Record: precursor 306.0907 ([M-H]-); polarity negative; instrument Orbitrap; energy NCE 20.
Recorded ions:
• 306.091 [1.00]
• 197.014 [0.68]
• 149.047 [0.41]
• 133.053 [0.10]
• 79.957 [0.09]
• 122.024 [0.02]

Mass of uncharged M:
307.0991
Which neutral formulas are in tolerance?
C9H17F4N3O2S (+0.7 ppm), C17H13F4N (-1.4 ppm), C14H17N3O3S (-3.5 ppm); 23 CHNOPSFCl formulas within 5 ppm
Which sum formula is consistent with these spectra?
C14H17N3O3S
What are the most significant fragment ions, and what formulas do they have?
197.014 C8H7NO3S-, 133.053 C8H7NO-, 79.957 O3S-
Predicted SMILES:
c1(NC(C)=O)ccc(S(=O)(=O)n2cc(C)nc2CC)cc1
